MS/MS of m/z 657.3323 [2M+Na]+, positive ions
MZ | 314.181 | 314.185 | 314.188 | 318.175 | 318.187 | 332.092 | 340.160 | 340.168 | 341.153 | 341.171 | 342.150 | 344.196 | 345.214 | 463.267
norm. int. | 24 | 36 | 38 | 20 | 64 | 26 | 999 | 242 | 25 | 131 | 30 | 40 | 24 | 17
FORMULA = C15H22F3N3O
INSTRUMENT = Bruker timsTOF Pro 2
COLLISION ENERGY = 40 eV
CCS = 244.9
